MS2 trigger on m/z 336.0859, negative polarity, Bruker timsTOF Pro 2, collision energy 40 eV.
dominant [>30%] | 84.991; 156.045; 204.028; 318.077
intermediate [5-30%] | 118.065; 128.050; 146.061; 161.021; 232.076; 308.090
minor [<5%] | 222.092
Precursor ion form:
[M-H]-
Monoisotopic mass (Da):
337.0926
Parent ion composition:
C17H13F3NO3-
Major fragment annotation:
318.077 C17H11F3NO2-, 232.076 C16H10NO-, 204.028 C8H5F3NO2-, 161.021 C7H4F3O-, 156.045 C10H6NO-, 146.061 C9H8NO-, 128.050 C9H6N-, 84.991 CF3O-
Fragment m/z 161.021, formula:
C7H4F3O-
Neutral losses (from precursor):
H2O (water) to 318.077
Write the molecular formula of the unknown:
C17H14F3NO3
rdbe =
10
Substructure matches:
amide; alcohol; benzene ring; trifluoromethyl
Output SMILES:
O=C(NC1c2ccccc2CC1O)c1ccc(OC(F)(F)F)cc1
